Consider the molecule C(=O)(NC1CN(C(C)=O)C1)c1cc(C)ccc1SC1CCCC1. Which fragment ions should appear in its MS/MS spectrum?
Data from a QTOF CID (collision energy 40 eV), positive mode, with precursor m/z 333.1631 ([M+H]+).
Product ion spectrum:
Mass: 201.074, 151.022, 116.071, 150.038, 223.091, 186.050, 163.058, 224.075, 168.093, 206.064, 123.027, 175.058, 74.061, 291.153, 199.058, 161.043, 149.042, 166.032, 247.091, 165.025
Abund: 999, 830, 817, 539, 442, 299, 244, 218, 208, 157, 142, 142, 133, 108, 95, 81, 79, 68, 66, 63
